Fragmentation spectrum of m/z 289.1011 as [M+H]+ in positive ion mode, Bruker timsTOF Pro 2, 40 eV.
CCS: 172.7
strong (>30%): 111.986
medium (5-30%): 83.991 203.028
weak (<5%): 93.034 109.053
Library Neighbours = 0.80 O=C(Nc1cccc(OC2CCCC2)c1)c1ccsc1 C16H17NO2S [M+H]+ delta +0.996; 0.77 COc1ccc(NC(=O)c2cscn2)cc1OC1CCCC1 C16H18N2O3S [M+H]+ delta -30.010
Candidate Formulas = C13H10F2N6 (+1.1 ppm), C9H22Cl2N4S (-1.4 ppm), C15H16N2O2S (+2.0 ppm); 43 CHNOPSFCl formulas within 10 ppm
Formula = C15H16N2O2S
Smiles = O=C(Nc1ccc(OC2CCCC2)cc1)c1cscn1
Name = N-[4-(cyclopentyloxy)phenyl]-1,3-thiazole-4-carboxamide
